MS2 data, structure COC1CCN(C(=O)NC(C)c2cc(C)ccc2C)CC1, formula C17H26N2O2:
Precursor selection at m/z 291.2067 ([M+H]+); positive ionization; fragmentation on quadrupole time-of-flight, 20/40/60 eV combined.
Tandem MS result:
133.102: 1.00 [C10H13+]
142.087: 0.44 [C7H12NO2+]
116.107: 0.38 [C6H14NO+]
105.070: 0.28 [C8H9+]
84.081: 0.24 [C5H10N+]
91.054: 0.16 [C7H7+]
131.086: 0.14 [C10H11+]
159.113: 0.12 [C7H15N2O2+]
117.070: 0.11 [C9H9+]
115.055: 0.10 [C9H7+]
291.207: 0.08 [C17H27N2O2+]
118.078: 0.08 [C9H10+]
127.087: 0.04 [C6H11N2O+]
77.039: 0.04 [C6H5+]
103.054: 0.04 [C8H7+]
79.054: 0.04 [C6H7+]
CCS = 173.5
